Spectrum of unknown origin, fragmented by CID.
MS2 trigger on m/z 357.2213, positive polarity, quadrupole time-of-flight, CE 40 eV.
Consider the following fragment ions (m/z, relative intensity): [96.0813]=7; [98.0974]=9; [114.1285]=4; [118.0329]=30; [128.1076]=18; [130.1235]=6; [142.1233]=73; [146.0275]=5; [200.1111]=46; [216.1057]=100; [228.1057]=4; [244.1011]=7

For [M+H]+ the neutral molecule weighs 357.2213 - 1.0073 = 356.2140.
Considering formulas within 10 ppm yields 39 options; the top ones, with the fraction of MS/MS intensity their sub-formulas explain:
C18H32N2O3S +1.9 ppm, 100%
C12H33N6O2PS +4.7 ppm, 100%
C11H29FN8O2S +6.2 ppm, 99%
Result: C18H32N2O3S (+1.9 ppm, RDBE 4). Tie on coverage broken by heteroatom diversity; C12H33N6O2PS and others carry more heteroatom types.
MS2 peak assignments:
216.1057 C10H18NO2S+, loss of C8H15NO
200.1111 C10H18NOS+, loss of C8H15NO2
142.1233 C8H16NO+, loss of C10H17NO2S
128.1076 C7H14NO+, loss of C11H19NO2S
118.0329 C4H8NOS+, loss of C14H25NO2
98.0974 C6H12N+, loss of C12H21NO3S
96.0813 C6H10N+, loss of C12H23NO3S
Conclusion: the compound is COC1CN(C(=O)CSCC(=O)N(C)C2CCCCC2)CCC1C, formula C18H32N2O3S.
